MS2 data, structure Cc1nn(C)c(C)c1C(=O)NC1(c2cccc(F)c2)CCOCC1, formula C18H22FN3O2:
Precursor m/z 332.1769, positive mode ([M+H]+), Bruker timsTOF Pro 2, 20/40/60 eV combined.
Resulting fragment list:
{"mass_to_charge": [103.055, 109.045, 111.092, 121.045, 123.061, 129.071, 134.054, 135.061, 137.071, 146.053, 149.076, 154.098, 161.076, 179.087], "I": [30, 374, 244, 60, 69, 22, 33, 85, 999, 77, 197, 841, 104, 240]}
Collision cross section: 175.7
